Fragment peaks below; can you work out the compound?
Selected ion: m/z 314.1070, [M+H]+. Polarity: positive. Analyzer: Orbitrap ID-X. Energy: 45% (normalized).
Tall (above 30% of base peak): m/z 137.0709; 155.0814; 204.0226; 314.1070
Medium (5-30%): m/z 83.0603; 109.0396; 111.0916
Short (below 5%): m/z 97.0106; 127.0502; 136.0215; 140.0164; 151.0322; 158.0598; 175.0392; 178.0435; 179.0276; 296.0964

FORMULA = C15H15N5OS
SMILES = c1(-c2cccnc2)csc(NC(=O)c2cc(C)n(CC)n2)n1
